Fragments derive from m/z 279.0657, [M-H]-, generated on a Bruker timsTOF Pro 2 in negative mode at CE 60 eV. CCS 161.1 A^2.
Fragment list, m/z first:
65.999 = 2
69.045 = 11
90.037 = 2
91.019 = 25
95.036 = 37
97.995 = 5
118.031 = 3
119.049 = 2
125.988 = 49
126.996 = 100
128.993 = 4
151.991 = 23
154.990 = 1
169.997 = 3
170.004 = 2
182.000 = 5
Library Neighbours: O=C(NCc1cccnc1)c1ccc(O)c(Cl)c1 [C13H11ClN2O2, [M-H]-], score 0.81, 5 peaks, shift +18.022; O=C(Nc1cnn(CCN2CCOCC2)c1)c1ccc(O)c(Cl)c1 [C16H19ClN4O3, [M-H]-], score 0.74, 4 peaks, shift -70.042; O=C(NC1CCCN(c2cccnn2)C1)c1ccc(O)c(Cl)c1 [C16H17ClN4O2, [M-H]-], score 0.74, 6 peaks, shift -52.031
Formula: C12H13ClN4O2
Precursor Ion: C12H12ClN4O2-
Groups: amide, phenol, benzene ring, aryl chloride
Name: 5-chloro-N-[(4-ethyl-4H-1,2,4-triazol-3-yl)methyl]-2-hydroxybenzamide
Smiles: CCn1cnnc1CNC(=O)c1cc(Cl)ccc1O
